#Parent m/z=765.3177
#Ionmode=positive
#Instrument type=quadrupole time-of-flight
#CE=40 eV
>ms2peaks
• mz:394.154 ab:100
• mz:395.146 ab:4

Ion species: [2M+Na]+. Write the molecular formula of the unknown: C20H22FN3O3.
